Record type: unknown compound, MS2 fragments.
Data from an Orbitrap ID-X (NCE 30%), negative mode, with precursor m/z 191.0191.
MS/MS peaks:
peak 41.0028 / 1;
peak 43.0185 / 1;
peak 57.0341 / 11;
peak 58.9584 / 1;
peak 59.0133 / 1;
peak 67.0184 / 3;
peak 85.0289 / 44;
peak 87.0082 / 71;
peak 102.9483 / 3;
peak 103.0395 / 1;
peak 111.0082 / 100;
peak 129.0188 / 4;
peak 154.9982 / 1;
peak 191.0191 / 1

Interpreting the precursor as [M-H]- gives M = 191.0191 + 1.0073, i.e. 192.0264 Da.
Considering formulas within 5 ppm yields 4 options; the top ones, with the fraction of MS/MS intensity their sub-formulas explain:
C7H7ClF2N2 -1.1 ppm, 0%
C5H3F3N4O +2.5 ppm, 0%
C6H8O7 -3.3 ppm, 98%
C7H9FO3S +3.8 ppm, 97%
Best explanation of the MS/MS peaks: C6H8O7 (-3.3 ppm, RDBE 3).
Formulas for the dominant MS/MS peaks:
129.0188 C5H5O4-, loss of CH2O3
111.0082 C5H3O3-, loss of CH4O4
87.0082 C3H3O3-, loss of C3H4O4
85.0289 C4H5O2-, loss of C2H2O5
57.0341 C3H5O-, loss of C3H2O6
To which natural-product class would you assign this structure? Fatty acids > Fatty Acids and Conjugates
Here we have citric acid, C6H8O7, whose SMILES is OC(=O)C(O)(CC(=O)O)CC(=O)O.
